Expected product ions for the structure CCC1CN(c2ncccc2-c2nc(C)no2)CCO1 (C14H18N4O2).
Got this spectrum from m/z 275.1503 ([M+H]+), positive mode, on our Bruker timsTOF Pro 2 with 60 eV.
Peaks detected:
| m/z | rel. int. | ion |
|---|---|---|
| 65.0387 | 102 | C5H5+ |
| 78.0340 | 999 | C5H4N+ |
| 91.0293 | 115 | C5H3N2+ |
| 92.0496 | 500 |  |
| 93.0450 | 318 | C5H5N2+ |
| 103.0294 | 210 | C6H3N2+ |
| 105.0452 | 75 | C6H5N2+ |
| 106.0289 | 172 |  |
| 117.0450 | 81 | C7H5N2+ |
| 118.0539 | 115 | C7H6N2+ |
| 119.0608 | 397 | C7H7N2+ |
| 120.0540 | 165 | C6H6N3+ |
| 121.0400 | 165 |  |
| 131.0609 | 130 | C8H7N2+ |
| 132.0616 | 101 |  |
| 147.0559 | 462 | C8H7N2O+ |
CCS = 159.2
